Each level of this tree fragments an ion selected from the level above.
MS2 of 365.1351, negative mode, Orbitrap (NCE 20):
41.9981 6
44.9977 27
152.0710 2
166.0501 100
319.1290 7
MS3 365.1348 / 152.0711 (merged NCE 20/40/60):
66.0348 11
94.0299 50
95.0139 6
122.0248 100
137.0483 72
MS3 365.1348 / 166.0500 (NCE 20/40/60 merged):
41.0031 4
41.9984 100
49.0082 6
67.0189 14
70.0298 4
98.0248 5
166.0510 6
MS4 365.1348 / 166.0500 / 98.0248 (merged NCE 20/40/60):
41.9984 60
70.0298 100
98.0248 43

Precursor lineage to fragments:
C17H21N2O7-, minus C9H11NO5 gives C8H10NO2-
C17H21N2O7-, minus C9H13NO4 gives C8H8NO3-, minus C4H4O gives C4H4NO2-
- Which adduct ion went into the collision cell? [M+HCOO]-
- Formula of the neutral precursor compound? C16H20N2O5
- Top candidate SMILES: c1cc(NC(=O)NCC(C)(O)c2ccco2)c(OC)c(OC)c1
